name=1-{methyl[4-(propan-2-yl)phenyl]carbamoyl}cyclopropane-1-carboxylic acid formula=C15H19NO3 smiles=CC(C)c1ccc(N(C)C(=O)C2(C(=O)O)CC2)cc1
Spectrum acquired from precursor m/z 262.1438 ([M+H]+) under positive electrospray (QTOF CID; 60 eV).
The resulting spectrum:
#1 m/z:77.0391; h:186
#2 m/z:79.0551; h:56
#3 m/z:91.0546; h:122
#4 m/z:93.0578; h:66
#5 m/z:95.0135; h:94
#6 m/z:103.0545; h:87
#7 m/z:106.0656; h:189
#8 m/z:115.0546; h:73
#9 m/z:116.0496; h:77
#10 m/z:118.0656; h:55
#11 m/z:119.0730; h:67
#12 m/z:120.0813; h:999
#13 m/z:128.0626; h:48
#14 m/z:130.0657; h:80
#15 m/z:132.0813; h:123
#16 m/z:133.0883; h:91
#17 m/z:134.0605; h:63
#18 m/z:134.0966; h:52
#19 m/z:140.0495; h:42
#20 m/z:169.0525; h:92
Ion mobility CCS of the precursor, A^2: 241.6
